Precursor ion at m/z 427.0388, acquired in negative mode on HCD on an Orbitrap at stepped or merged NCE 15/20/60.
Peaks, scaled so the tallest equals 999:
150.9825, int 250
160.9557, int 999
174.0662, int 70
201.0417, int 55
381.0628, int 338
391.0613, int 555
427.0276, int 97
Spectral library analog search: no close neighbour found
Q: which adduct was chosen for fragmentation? [M+Cl]-
Suggest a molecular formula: C19H18Cl2N2O3
Write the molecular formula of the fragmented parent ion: C19H18Cl3N2O3-
What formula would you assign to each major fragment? 391.0613 C19H17Cl2N2O3-
rdbe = 11
Any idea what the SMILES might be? O=C(COc1ccc(Cl)cc1Cl)Nc1cccc(N2CCCCC2=O)c1
